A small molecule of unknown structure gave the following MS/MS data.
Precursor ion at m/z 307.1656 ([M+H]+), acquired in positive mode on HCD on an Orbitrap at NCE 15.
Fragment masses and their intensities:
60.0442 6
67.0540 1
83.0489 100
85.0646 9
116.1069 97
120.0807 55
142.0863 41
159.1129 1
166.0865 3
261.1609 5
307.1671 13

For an [M+H]+ ion, the uncharged species has mass 307.1656 - 1.0073 = 306.1583 Da.
Only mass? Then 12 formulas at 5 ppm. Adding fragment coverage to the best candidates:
C9H22N8O2S -1.0 ppm, 100%
C16H22N2O4 +1.2 ppm, 100%
C10H23N6O3P +4.6 ppm, 99%
Fragment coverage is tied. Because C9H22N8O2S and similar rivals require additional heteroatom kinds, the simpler C16H22N2O4 is chosen (+1.2 ppm; RDBE 7).
Interpreting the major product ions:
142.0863 C7H12NO2+, loss of C9H11NO2
120.0807 C8H10N+, loss of C8H13NO4
116.1069 C6H14NO+, loss of C10H9NO3
85.0646 C5H9O+, loss of C11H14N2O3
83.0489 C5H7O+, loss of C11H16N2O3
Possible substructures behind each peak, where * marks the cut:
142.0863 *C(=O)N(C)C1CCOCC1
120.0807 *NC(*)c1cccc(C)c1
116.1069 *N(C)C1CCOCC1
85.0646 *C1CCOCC1
Candidate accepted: Cc1cccc(C(NC(=O)N(C)C2CCOCC2)C(=O)O)c1, C16H22N2O4.
